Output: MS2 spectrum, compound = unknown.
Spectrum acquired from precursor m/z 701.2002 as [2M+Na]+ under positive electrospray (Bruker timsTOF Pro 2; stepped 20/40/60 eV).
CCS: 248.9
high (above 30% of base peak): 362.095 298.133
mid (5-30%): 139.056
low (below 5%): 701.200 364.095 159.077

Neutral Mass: 339.1053
Precursor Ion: C30H36F2N6NaO6S2+
Formula: C15H18FN3O3S
Rdbe: 8
Smiles: COc1ccc(CS(=O)(=O)c2nnc3n2CCCCC3)cc1F
Name: 3-[(3-fluoro-4-methoxyphenyl)methanesulfonyl]-5H,6H,7H,8H,9H-[1,2,4]triazolo[4,3-a]azepine
